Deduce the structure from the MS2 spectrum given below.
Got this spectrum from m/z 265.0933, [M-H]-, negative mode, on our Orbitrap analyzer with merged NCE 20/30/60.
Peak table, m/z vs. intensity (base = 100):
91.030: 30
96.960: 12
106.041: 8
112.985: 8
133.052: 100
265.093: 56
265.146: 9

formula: C11H14N4O4
name: tubercidin
smiles: Nc1ncnc2c1ccn2C1OC(CO)C(O)C1O
reported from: Streptomyces tubercidicus, Plectonema radiosum, Hassallia byssoidea, among others
